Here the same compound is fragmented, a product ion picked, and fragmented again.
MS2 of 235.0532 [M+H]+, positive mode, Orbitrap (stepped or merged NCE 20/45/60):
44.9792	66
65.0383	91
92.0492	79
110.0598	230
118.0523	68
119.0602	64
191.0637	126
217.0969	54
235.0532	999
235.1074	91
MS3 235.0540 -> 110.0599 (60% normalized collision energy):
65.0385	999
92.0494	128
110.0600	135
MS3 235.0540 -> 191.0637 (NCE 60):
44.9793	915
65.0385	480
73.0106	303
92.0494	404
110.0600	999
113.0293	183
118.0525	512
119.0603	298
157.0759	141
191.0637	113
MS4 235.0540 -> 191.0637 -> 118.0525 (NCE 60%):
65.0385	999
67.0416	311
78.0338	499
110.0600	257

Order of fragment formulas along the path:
C11H11N2O2S+ -(CO2)-> C10H11N2S+
Formula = C11H10N2O2S
Smiles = C(c1ccccn1)c1nc(C)c(C(=O)O)s1
